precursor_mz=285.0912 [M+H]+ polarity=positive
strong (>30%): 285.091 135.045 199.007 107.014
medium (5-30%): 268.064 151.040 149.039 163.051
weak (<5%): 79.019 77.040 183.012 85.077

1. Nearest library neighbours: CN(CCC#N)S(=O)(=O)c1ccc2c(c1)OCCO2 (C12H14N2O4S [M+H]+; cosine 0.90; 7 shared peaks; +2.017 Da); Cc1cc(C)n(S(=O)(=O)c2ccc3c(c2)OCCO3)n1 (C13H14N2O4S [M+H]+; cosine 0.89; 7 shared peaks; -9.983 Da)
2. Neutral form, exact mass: 284.0831
3. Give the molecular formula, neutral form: C12H16N2O4S
4. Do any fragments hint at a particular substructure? 77.040 = phenyl
5. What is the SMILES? NC1CCN(S(=O)(=O)c2ccc3c(c2)OCCO3)C1
6. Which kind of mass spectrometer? Bruker timsTOF Pro 2
7. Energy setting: stepped 20/40/60 eV
8. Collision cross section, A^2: 167.4
